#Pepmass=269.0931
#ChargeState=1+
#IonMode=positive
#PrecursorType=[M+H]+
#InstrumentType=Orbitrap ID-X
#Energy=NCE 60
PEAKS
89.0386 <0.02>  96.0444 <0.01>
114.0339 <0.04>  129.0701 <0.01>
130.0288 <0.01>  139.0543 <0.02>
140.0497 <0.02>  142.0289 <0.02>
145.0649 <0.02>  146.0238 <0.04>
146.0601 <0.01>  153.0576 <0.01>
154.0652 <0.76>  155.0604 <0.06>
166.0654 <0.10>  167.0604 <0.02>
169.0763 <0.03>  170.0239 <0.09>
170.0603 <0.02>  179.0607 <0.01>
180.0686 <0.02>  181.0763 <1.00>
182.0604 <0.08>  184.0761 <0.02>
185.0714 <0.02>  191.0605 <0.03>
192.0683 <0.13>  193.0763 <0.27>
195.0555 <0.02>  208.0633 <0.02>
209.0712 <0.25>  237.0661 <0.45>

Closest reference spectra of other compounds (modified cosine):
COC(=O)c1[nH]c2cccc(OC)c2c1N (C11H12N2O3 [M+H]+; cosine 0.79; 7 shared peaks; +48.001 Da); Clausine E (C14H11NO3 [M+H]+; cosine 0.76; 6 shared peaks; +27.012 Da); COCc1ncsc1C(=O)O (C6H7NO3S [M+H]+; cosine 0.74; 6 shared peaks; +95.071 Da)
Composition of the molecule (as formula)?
C15H12N2O3
Which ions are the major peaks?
237.0661 C14H9N2O2+; 193.0763 C13H9N2+; 181.0763 C12H9N2+
Compound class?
Isoquinolones and derivatives
Functional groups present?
ester; methoxy; benzene ring; pyridine
Assigned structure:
COC(=O)c1[nH]c(=O)c2ccccc2c1-c1ccc[nH]1
Give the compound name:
methyl 1-oxo-4-(1H-pyrrol-2-yl)-2H-isoquinoline-3-carboxylate
